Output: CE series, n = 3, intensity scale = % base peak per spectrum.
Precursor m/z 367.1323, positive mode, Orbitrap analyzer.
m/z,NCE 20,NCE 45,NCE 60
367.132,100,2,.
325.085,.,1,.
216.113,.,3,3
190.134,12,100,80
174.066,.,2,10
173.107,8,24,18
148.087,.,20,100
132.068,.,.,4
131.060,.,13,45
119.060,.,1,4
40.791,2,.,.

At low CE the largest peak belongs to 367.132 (C20H20ClN4O+); by high CE, 148.087 (C8H10N3+) is largest.
Adduct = [M+H]+
Fragments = 190.134 C11H16N3+, 174.066 C9H8N3O+, 173.107 C11H13N2+, 148.087 C8H10N3+, 131.060 C8H7N2+
Formula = C20H19ClN4O
Smiles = CCCn1cnc2cc(CNC(=O)c3cc4cc(Cl)ccc4[nH]3)ccc21
Name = 5-CHLORO-N-[(1-PROPYL-1H-1,3-BENZODIAZOL-5-YL)METHYL]-1H-INDOLE-2-CARBOXAMIDE
